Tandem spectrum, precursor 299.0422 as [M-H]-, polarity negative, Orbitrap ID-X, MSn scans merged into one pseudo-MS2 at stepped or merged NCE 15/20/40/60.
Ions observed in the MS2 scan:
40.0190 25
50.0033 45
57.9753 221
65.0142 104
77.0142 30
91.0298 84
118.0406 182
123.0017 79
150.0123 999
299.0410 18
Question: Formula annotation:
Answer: C14H12N4S2
Question: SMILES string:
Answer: c1cc(C)ccc1NC(=S)Nc1ccc2nsnc2c1
